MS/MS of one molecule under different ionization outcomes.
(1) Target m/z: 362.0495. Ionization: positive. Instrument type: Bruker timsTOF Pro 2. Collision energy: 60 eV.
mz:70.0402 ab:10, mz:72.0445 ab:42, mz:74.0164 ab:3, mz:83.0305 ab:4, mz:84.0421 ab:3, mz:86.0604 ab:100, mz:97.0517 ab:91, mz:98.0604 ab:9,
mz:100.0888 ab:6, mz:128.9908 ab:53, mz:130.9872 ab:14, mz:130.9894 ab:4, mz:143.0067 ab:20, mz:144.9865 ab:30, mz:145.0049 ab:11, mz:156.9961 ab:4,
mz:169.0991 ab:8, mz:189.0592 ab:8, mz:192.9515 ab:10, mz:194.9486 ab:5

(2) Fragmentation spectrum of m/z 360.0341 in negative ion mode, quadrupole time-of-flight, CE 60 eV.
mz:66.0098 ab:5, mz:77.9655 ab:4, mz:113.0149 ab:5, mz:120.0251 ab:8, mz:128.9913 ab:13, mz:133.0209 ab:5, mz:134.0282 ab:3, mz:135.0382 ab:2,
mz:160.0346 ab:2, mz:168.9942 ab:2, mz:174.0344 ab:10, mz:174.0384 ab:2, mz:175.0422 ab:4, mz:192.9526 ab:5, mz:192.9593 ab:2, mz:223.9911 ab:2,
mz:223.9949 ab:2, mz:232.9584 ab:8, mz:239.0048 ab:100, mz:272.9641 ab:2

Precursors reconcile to 361.0422 from 362.0495 as [M+H]+, 361.0414 from 360.0341 as [M-H]-.
Question: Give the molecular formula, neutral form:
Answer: C12H13ClFN5O3S
Question: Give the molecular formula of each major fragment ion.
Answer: from the [M-H]- precursor, 192.9526 C6H3ClFO2S-; 128.9913 C6H3ClF-; 77.9655 NO2S-; 66.0098 C2N3-
Question: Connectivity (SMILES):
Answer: CN(C)C(=O)Cn1cnc(NS(=O)(=O)c2ccc(F)cc2Cl)n1
